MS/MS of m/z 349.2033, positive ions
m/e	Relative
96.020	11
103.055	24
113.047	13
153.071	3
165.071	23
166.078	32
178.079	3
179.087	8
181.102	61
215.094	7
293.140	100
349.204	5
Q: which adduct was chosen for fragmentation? [M+H]+
Composition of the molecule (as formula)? C21H24N4O
SMILES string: CC(C)(C)n1cnc(C(=O)NCC(c2ccccc2)c2ccccc2)n1
Substance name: 1-tert-butyl-N-(2,2-diphenylethyl)-1H-1,2,4-triazole-3-carboxamide
Instrument: Bruker timsTOF Pro 2
Which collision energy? 20/40/60 eV combined
Collision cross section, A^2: 191.2
